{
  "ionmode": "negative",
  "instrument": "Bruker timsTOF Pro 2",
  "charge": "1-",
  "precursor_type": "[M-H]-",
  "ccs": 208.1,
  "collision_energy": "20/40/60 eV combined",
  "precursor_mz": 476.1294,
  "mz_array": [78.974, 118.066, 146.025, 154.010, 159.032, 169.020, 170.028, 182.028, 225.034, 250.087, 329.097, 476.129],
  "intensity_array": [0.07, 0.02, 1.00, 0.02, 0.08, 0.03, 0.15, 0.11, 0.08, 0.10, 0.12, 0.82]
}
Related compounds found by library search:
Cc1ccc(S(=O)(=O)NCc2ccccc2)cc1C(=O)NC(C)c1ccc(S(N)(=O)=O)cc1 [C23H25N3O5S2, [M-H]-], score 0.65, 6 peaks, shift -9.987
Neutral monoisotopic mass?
477.1358
Write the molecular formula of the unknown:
C25H23N3O5S
Fragment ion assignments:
329.097 C17H17N2O3S-, 250.087 C16H12NO2-, 225.034 C9H9N2O3S-, 182.028 C8H8NO2S-, 170.028 C7H8NO2S-, 146.025 C8H4NO2-, 78.974 HNO2S-
What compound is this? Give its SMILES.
NS(=O)(=O)c1ccc(CCNC(=O)C(Cc2ccccc2)N2C(=O)c3ccccc3C2=O)cc1
